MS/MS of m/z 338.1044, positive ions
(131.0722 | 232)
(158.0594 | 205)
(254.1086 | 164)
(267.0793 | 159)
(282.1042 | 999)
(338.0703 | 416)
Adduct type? [M+H]+. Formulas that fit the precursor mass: C17H12FN5O2 (-1.1 ppm), C20H11N5O (+2.3 ppm), C16H19NO5S (-3.8 ppm); 39 CHNOPSFCl formulas within 5 ppm. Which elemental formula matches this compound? C17H12FN5O2. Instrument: Orbitrap ID-X. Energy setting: NCE 30.
